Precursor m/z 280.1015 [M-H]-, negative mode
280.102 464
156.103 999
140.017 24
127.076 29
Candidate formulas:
C12H13F2N5O (-0.1 ppm), C14H19NO3S (+0.8 ppm), C9H20ClN5OS (+3.8 ppm), C13H22Cl2FN (-9.1 ppm); 22 CHNOPSFCl formulas within 10 ppm
MolecularFormula:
C14H19NO3S
Write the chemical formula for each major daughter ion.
156.103 C8H14NO2-
Structure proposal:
O=C(Cc1ccsc1)NCC1(C(=O)O)CCCCC1
MS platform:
Bruker timsTOF Pro 2
CE:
stepped 20/40/60 eV
Collision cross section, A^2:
178.1
